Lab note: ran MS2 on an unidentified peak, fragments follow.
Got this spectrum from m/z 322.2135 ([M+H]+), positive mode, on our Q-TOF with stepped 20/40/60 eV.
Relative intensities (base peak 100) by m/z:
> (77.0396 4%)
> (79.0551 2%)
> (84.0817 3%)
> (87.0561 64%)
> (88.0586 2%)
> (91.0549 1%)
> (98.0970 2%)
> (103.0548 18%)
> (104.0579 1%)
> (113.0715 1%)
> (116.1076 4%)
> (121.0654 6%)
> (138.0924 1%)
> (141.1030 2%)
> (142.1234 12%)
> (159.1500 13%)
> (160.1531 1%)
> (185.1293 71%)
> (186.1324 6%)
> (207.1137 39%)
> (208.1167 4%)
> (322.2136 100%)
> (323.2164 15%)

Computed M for [M+H]+: 322.2135 - 1.0073 = 321.2062
15 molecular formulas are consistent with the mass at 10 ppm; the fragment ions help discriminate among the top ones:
C14H28FN3O4 -0.5 ppm, 38%
C17H27N3O3 +3.1 ppm, 63%
C11H28N7O2P +6.3 ppm, 41%
C14H31N3O3S -7.4 ppm, 41%
C10H24FN9O2 +7.9 ppm, 53%
Given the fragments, C17H27N3O3 is the most plausible formula (+3.1 ppm; RDBE 6).
MS2 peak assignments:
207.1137 C11H15N2O2+, loss of C6H13NO
185.1293 C9H17N2O2+, loss of C8H11NO
159.1500 C8H19N2O+, loss of C9H9NO2
142.1234 C8H16NO+, loss of C9H12N2O2
121.0654 C8H9O+, loss of C9H19N3O2
116.1076 C6H14NO+, loss of C11H14N2O2
103.0548 C8H7+, loss of C9H21N3O3
87.0561 C3H7N2O+, loss of C14H21NO2
77.0396 C6H5+, loss of C11H23N3O3; phenyl
Substructure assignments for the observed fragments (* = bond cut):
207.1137 *CCNC(=O)NC(CO)c1ccccc1
185.1293 *C(=O)NCCN1CCOC(C)(C)C1
159.1500 *NCCN1CCOC(C)(C)C1
142.1234 *CCN1CCOC(C)(C)C1
ID: N(C(=O)NCCN1CCOC(C)(C)C1)C(CO)c1ccccc1  FORMULA: C17H27N3O3
